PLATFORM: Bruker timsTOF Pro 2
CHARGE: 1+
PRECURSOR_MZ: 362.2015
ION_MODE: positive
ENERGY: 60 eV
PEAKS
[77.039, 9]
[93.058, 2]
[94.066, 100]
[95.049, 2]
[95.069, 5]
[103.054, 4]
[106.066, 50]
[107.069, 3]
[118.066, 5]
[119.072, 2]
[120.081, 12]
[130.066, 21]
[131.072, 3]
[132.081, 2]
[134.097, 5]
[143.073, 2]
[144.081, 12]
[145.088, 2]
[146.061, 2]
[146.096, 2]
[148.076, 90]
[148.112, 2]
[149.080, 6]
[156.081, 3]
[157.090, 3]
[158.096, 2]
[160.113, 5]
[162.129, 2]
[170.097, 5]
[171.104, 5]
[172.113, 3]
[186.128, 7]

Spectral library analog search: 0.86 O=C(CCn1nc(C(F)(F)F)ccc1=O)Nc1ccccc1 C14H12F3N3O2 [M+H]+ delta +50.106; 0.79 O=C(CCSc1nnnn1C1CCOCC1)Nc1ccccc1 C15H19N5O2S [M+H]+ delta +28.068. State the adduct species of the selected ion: [M+H]+. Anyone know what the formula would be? C18H27N5OS. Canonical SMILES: CCn1nnnc1SCCC(=O)Nc1c(C(C)C)cccc1C(C)C.
